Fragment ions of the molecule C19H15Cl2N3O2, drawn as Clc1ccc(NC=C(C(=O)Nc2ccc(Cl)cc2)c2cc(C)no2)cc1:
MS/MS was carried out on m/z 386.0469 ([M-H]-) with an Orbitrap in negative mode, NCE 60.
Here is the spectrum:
126.0111 75
135.9953 10
137.0158 10
150.0114 27
156.0451 13
178.0058 13
191.0135 10
192.0215 100
